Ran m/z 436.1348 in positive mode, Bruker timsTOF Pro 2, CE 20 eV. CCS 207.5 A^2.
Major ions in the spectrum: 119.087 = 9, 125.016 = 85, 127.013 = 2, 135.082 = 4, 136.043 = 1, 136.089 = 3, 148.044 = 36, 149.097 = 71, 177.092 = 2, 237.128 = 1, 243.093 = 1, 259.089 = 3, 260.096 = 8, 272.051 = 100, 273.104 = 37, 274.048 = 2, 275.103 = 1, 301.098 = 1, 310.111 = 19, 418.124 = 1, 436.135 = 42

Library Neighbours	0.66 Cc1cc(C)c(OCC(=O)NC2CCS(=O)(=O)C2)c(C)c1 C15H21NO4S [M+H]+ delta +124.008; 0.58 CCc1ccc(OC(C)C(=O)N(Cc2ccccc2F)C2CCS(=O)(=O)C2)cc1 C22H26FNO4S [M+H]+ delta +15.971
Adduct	[M+H]+
Neutral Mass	435.1271
Candidate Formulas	C19H20F2N5O3P (+0.8 ppm), C22H26ClNO4S (+1.0 ppm), C14H24F3N3O7S (-2.7 ppm), C21H23F2N3OS2 (+5.7 ppm), C25H22FNO3S (-6.7 ppm); 215 CHNOPSFCl formulas within 10 ppm
Formula	C22H26ClNO4S
Fragments	272.051 C12H15ClNO2S+, 149.097 C10H13O+, 125.016 C7H6Cl+
Smiles	Cc1cc(C)c(OCC(=O)N(Cc2cccc(Cl)c2)C2CCS(=O)(=O)C2)c(C)c1
